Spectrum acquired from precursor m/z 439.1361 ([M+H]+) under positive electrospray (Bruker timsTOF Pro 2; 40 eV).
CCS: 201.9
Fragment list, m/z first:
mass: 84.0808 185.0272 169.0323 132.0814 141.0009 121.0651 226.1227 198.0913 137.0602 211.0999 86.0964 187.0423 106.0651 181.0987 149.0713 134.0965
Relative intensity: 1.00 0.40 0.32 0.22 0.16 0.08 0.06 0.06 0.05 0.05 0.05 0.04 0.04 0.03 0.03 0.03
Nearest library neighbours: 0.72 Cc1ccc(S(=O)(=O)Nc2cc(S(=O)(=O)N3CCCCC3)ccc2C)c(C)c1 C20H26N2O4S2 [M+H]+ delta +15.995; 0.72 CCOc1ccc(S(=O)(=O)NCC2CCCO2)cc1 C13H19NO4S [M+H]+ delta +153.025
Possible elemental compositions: C20H26N2O5S2 (+1.2 ppm), C12H26Cl2F2N8OS (-1.6 ppm), C14H28F2N2O7S2 (-4.1 ppm), C17H23Cl2F3N6 (-5.7 ppm); 266 CHNOPSFCl formulas within 10 ppm
From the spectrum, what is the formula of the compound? C20H26N2O5S2
MS2 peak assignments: 187.0423 C8H11O3S+, 185.0272 C8H9O3S+, 169.0323 C8H9O2S+, 141.0009 C6H5O2S+, 121.0651 C8H9O+, 106.0651 C7H8N+, 86.0964 C5H12N+, 84.0808 C5H10N+
Which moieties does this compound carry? aniline nitrogen, sulfonamide, benzene ring, piperidine
Can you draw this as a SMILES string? CCOc1ccc(S(=O)(=O)Nc2cc(S(=O)(=O)N3CCCCC3)ccc2C)cc1
